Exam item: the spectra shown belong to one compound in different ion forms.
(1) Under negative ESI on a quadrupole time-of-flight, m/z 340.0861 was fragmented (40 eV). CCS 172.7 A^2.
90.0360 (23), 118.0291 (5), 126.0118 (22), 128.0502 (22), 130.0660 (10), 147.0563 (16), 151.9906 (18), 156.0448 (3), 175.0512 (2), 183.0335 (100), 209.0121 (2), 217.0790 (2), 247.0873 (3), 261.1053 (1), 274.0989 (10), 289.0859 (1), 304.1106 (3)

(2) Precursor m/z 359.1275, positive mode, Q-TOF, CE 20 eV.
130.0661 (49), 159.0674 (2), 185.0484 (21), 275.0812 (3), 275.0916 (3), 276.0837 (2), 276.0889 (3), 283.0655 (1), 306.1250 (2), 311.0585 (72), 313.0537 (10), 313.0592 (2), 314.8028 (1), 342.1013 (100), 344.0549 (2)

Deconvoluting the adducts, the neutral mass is 341.0934 from 340.0861 as [M-H]-; 341.0937 from 359.1275 as [M+NH4]+.
1. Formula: C18H16ClN3O2
2. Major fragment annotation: from the [M-H]- precursor, 183.0335 C8H8ClN2O-, 151.9906 C7H3ClNO-, 128.0502 C9H6N-, 126.0118 C6H5ClN-, 90.0360 C6H4N-
3. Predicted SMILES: CNC(=O)c1ccc(Cl)c(NC(=O)Cc2c[nH]c3ccccc23)c1
